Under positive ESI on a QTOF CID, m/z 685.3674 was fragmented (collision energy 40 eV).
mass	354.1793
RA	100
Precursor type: [2M+Na]+. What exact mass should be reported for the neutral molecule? 331.1896. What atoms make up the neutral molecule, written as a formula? C18H25N3O3. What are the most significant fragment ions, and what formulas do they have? 354.1793 C18H25N3NaO3+.
